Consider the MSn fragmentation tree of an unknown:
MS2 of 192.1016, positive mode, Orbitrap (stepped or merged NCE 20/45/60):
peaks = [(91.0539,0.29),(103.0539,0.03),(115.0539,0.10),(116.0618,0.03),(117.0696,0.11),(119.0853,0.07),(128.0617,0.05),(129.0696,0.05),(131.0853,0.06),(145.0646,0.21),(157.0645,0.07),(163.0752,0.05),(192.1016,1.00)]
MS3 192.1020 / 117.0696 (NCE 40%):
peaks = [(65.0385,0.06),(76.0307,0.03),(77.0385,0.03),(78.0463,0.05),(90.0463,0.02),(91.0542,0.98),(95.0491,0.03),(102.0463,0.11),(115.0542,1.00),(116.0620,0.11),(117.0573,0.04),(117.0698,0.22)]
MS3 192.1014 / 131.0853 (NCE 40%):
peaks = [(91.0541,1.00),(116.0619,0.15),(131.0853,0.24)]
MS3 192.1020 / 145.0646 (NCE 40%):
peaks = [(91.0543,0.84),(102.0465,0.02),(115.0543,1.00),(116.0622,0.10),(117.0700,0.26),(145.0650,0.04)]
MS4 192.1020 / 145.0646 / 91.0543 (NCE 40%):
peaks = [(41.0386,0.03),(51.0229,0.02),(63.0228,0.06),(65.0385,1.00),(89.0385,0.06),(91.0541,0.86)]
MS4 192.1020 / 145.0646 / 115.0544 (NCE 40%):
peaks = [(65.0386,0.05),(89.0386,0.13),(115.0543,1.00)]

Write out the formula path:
C11H14NO2+, minus C2H5NO2 gives C9H9+
C11H14NO2+, minus CH3NO2 gives C10H11+
C11H14NO2+, minus CH5NO gives C10H9O+, minus C3H2O gives C7H7+
C11H14NO2+, minus CH5NO gives C10H9O+, minus CH2O gives C9H7+
Q: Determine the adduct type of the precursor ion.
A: [M+H]+
Q: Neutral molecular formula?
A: C11H13NO2
Q: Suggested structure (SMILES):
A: O=C(O)c1ccc2c(c1)CCNCC2
